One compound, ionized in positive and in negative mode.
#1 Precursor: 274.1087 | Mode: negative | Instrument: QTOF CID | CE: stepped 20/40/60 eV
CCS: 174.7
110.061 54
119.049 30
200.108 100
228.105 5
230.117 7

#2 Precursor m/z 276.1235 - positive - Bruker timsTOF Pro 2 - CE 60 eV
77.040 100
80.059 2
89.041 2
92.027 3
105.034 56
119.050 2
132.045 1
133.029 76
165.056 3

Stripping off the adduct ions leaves 275.1160 from 274.1087 as [M-H]-; 275.1162 from 276.1235 as [M+H]+.
FORMULA	C15H17NO4
FRAGMENTS	from the [M+H]+ precursor, 133.029 C8H5O2+, 105.034 C7H5O+, 77.040 C6H5+
SMILES	COc1ccc(CNC(=O)C2CC=CC2)cc1C(=O)O
NAME	5-{[(cyclopent-3-en-1-yl)formamido]methyl}-2-methoxybenzoic acid
